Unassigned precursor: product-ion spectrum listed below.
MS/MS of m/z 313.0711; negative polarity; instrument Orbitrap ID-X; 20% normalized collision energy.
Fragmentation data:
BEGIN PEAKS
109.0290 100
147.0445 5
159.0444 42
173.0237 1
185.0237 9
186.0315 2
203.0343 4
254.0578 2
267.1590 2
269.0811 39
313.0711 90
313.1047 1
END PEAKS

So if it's [M-H]-, the molecule itself is 313.0711 + 1.0073 = 314.0784 Da.
Note: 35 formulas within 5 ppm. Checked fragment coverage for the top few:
C11H15N4O5P +1.2 ppm, 99%
C15H16F2O3S -1.4 ppm, 99%
C17H14O6 -2.1 ppm, 99%
C8H16FN4O6P -2.5 ppm, 99%
Coverage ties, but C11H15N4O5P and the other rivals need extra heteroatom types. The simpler C17H14O6 is right (-2.1 ppm; RDBE 11).
Fragment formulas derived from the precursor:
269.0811 C16H13O4-, loss of carbon dioxide (CO2)
203.0343 C11H7O4-, loss of C6H6O2
185.0237 C11H5O3-, loss of C6H8O3
159.0444 C10H7O2-, loss of C7H6O4
147.0445 C9H7O2-, loss of C8H6O4
109.0290 C6H5O2-, loss of C11H8O4
Putative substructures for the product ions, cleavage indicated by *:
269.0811 *C=Cc1ccc(O)c(O)c1C=Cc1ccc(O)c(O)c1
203.0343 *C=Cc1c(C=CC(=O)O)ccc(O)c1O
159.0444 *C=Cc1ccc(O)c(O)c1C=C*
109.0290 *c1ccc(O)c(O)c1
Which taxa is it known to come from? Salvia miltiorrhiza
Solution: salvianolic acid F (C17H14O6), SMILES O=C(O)C=Cc1ccc(O)c(O)c1C=Cc1ccc(O)c(O)c1.
